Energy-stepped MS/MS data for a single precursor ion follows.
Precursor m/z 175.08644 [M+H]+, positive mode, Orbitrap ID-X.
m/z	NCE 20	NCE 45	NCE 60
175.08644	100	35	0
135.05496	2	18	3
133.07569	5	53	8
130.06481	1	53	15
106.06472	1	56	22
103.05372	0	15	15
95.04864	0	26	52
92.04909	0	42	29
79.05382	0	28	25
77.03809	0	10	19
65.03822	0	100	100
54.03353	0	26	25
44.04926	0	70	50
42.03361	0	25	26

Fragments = 133.07569 C8H9N2+; 130.06481 C9H8N+; 106.06472 C7H8N+; 92.04909 C6H6N+; 79.05382 C6H7+; 77.03809 C6H5+; 54.03353 C3H4N+; 44.04926 C2H6N+
Formula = C10H10N2O
Class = Pyrazolines
Np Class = Alkaloids / Anthranilic acid alkaloids / Quinazoline alkaloids
Smiles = CC1=NN(c2ccccc2)C(=O)C1
Name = edaravone
